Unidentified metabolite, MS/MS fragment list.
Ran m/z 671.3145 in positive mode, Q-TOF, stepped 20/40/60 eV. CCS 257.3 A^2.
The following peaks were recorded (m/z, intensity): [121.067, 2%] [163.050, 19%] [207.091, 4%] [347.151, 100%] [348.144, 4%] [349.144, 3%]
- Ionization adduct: [2M+Na]+
- Chemical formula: C15H24N4O2S
- Annotated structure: CC(NC(=O)NCC(=O)NC1CC1)c1nc(C(C)(C)C)cs1
